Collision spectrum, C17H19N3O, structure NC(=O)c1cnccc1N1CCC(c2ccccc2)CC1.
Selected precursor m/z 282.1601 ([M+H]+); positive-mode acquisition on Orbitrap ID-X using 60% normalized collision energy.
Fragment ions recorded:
picco 56.0493: 23 "C3H6N+"
picco 68.0492: 14 "C4H6N+"
picco 78.0336: 9 "C5H4N+"
picco 80.0492: 29 "C5H6N+"
picco 91.0539: 15 "C7H7+"
picco 94.0523: 14 "C5H6N2+"
picco 95.0601: 17 "C5H7N2+"
picco 96.0441: 10
picco 107.0601: 13 "C6H7N2+"
picco 115.0540: 13 "C9H7+"
picco 117.0696: 29 "C9H9+"
picco 121.0394: 10 "C6H5N2O+"
picco 123.0550: 100 "C6H7N2O+"
picco 133.0758: 14 "C8H9N2+"
picco 150.0660: 25 "C7H8N3O+"
picco 239.1544: 8 "C16H19N2+"
